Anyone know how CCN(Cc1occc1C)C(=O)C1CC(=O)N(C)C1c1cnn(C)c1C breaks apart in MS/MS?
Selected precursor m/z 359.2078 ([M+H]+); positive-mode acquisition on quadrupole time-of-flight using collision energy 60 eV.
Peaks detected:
m/z  Int.  ion
95.0496  100  C6H7O+
138.1031  25  C7H12N3+
133.0772  20  C8H9N2+
135.0919  11  C8H11N2+
161.0719  11  C9H9N2O+
109.0775  11  C6H9N2+
189.1021  5  C11H13N2O+
149.0721  5  C8H9N2O+
94.0651  5  C6H8N+
123.0924  4  C7H11N2+
121.0761  4  C7H9N2+
123.0554  3
Ion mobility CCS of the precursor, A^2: 210.9
